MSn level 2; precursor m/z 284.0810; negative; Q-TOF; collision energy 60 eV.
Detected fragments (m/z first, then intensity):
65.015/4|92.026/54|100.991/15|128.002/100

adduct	[M-H]-
neutral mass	285.0880
precursor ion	C12H15ClN3O3-
formula	C12H16ClN3O3
rdbe	6
smiles	O=C(O)C(CNc1ncc(Cl)cn1)C1CCOCC1
name	3-[(5-chloropyrimidin-2-yl)amino]-2-(oxan-4-yl)propanoic acid
